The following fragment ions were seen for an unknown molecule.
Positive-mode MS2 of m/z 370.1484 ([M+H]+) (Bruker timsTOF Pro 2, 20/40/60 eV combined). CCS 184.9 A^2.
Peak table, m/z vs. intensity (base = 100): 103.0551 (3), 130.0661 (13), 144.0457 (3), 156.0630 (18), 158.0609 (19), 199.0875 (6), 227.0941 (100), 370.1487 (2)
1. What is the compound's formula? C19H17F2N5O
2. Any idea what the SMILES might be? Cc1ccc2c(c1)c(=O)n(C)c1nnc(CN(C)c3c(F)cccc3F)n21
